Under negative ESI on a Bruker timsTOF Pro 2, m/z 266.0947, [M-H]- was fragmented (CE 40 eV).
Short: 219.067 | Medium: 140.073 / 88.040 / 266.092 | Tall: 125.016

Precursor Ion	C14H17ClNO2-
Formula	C14H18ClNO2
Groups	carboxylic acid, tertiary amine, benzene ring, pyrrolidine, aryl chloride
Smiles	O=C(O)CCN1CCCC1Cc1ccccc1Cl
Name	3-{2-[(2-chlorophenyl)methyl]pyrrolidin-1-yl}propanoic acid
